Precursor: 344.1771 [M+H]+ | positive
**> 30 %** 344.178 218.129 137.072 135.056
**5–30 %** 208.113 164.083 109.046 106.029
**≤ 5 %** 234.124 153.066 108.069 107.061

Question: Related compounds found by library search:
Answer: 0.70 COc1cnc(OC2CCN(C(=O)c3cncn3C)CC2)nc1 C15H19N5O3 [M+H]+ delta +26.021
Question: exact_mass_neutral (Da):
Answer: 343.1696
Question: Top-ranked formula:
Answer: C19H22FN3O2
Question: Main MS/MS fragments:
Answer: 234.124 C12H16N3O2+; 208.113 C12H15FNO+; 109.046 C7H6F+
Question: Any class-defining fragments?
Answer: 109.046 = fluorobenzyl
Question: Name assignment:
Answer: {3-[(4-fluorophenyl)methyl]-1-[6-(methylamino)pyridine-3-carbonyl]pyrrolidin-3-yl}methanol
Question: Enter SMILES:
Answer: CNc1ccc(C(=O)N2CCC(CO)(Cc3ccc(F)cc3)C2)cn1
Question: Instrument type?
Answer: Bruker timsTOF Pro 2
Question: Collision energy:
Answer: 40 eV
Question: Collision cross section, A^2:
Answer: 180.0
